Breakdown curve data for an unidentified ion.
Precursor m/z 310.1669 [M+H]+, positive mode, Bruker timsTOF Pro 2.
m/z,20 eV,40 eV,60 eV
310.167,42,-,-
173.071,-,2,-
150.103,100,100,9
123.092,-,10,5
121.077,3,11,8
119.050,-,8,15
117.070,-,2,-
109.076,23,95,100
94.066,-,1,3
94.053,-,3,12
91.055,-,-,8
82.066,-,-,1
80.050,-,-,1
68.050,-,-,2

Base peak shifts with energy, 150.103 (C8H12N3+) first, then 109.076 (C6H9N2+) at the top of the ramp.
Which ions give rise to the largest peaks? 150.103 C8H12N3+; 123.092 C7H11N2+; 121.077 C7H9N2+; 109.076 C6H9N2+; 94.053 C5H6N2+
What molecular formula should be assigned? C17H19N5O
Structure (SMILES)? Cc1ccc(-c2nnc(CN3CCc4c(ncn4C)C3)o2)cc1
Record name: 2-({1-methyl-1H,4H,5H,6H,7H-imidazo[4,5-c]pyridin-5-yl}methyl)-5-(4-methylphenyl)-1,3,4-oxadiazole
